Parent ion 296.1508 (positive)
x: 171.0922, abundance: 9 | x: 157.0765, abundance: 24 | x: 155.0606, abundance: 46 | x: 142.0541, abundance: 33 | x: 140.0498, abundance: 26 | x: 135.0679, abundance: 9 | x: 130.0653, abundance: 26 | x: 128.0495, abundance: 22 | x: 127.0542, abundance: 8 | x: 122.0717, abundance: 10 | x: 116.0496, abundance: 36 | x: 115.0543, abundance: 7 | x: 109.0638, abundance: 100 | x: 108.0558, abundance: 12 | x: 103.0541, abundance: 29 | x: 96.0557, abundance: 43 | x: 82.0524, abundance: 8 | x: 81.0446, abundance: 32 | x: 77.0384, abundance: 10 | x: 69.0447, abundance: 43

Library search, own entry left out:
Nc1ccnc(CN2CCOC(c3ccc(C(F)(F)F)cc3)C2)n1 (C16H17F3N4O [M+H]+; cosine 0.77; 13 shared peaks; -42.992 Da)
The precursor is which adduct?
[M+H]+
Which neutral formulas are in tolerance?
C16H17N5O (+0.7 ppm), C8H18F5N5O (+1.3 ppm), C10H22ClN5O3 (+8.2 ppm); 20 CHNOPSFCl formulas within 10 ppm
Candidate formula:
C16H17N5O
From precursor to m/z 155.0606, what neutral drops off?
C6H11N3O
Calculate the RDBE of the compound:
11
Compound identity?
3-{4-[(4-aminopyrimidin-2-yl)methyl]morpholin-2-yl}benzonitrile
Can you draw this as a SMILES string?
N#Cc1cccc(C2CN(Cc3nccc(N)n3)CCO2)c1
Instrument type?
Bruker timsTOF Pro 2
Which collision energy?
60 eV
Collision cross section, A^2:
172.5
